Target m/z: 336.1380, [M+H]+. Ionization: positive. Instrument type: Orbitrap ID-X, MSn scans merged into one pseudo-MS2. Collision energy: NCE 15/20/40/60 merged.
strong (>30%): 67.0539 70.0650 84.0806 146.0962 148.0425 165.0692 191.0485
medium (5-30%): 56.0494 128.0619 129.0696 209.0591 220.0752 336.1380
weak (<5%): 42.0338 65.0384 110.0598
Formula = C16H21N3O3S
Fragments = 191.0485 C6H11N2O3S+; 165.0692 C5H13N2O2S+; 67.0539 C5H7+
Diagnostic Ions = 70.0650 = pyrrolinium (proline/pyrrolidine immonium)
Smiles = NS(=O)(=O)CC1CCCN1C(=O)NC1C2Cc3ccccc3C21
